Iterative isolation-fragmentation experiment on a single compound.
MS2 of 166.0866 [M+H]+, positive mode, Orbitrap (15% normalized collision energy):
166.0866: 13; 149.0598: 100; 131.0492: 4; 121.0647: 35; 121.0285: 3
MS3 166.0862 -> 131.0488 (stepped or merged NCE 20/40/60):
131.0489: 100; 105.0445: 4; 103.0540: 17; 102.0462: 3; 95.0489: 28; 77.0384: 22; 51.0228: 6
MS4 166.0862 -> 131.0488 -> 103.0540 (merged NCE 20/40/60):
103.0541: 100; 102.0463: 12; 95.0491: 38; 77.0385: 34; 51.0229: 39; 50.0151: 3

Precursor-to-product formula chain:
C9H12NO2+ -(H5NO)-> C9H7O+ -(CO)-> C8H7+
formula	C9H11NO2
name	2-ETHOXYBENZAMIDE
smiles	CCOc1ccccc1C(N)=O
